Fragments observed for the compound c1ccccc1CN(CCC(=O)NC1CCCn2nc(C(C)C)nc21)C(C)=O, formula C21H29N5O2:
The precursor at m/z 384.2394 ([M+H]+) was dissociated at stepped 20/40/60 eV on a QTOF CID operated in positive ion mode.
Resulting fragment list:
{91.0550 0.91, 120.0818 0.44, 162.0924 0.12, 164.1193 0.52, 181.1454 0.05, 204.1027 0.23, 223.1553 0.05, 235.1558 0.24, 384.2407 1.00}
Ion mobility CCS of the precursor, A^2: 194.6
